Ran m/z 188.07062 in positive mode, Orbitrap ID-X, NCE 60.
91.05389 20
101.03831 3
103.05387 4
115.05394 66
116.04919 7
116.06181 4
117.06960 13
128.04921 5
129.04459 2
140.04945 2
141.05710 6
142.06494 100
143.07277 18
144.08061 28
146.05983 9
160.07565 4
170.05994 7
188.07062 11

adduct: [M+H]+
formula: C11H9NO2
smiles: c1ccc2cc(C)ncc2c1C(=O)O
name: 3-Methylisoquinoline-8-carboxylic acid
